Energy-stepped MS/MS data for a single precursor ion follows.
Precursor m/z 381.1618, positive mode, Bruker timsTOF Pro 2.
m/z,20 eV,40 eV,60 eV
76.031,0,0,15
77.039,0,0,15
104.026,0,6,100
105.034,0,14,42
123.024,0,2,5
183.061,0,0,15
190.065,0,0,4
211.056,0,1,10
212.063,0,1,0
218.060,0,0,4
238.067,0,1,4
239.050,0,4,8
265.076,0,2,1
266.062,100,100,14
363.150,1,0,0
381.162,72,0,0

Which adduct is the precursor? [M+H]+
Determine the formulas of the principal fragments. 266.062 C16H9FNO2+; 105.034 C7H5O+; 77.039 C6H5+; 76.031 C6H4+
Formula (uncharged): C22H21FN2O3
What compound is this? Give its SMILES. O=C(NCC1CCCOC1)c1ccccc1-c1ncc(-c2ccc(F)cc2)o1
